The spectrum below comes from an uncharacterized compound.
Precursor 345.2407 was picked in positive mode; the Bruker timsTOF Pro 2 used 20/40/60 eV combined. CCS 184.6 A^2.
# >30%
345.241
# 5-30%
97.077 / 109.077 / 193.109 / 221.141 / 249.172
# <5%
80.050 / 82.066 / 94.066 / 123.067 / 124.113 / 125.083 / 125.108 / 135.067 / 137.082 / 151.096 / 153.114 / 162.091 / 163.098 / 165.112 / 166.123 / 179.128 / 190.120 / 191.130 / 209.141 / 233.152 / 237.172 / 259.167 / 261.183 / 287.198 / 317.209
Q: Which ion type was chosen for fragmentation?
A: [M+H]+
Q: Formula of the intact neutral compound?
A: C18H28N6O
Q: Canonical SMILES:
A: CCn1c(Cn2nc(C)cc2C)nnc1N1CC2(CCC2)OCC1C
